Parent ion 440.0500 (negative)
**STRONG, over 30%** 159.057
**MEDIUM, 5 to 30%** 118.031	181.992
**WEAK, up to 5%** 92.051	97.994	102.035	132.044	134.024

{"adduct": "[M-H]-", "formula": "C19H15N5O4S2", "fragments": "181.992 C7H4NO3S-, 159.057 C9H7N2O-, 118.031 C7H4NO-, 102.035 C7H4N-", "smiles": "O=C(Cc1n[nH]c(=O)c2ccccc12)Nc1ccc(S(=O)(=O)Nc2nccs2)cc1", "instrument": "Bruker timsTOF Pro 2", "collision_energy": "60 eV", "ccs": "191.4"}
